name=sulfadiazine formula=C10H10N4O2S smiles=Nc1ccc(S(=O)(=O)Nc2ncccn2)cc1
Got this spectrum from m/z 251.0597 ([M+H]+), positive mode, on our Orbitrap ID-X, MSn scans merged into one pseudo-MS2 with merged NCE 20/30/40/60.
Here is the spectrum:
BEGIN PEAKS
(53.0385 29%)
(65.0384 84%)
(80.0494 75%)
(92.0493 92%) <C6H6N+>
(96.0555 41%) <C4H6N3+>
(108.0442 84%)
(156.0112 100%) <C6H6NO2S+>
(251.0594 42%) <C10H11N4O2S+>
END PEAKS
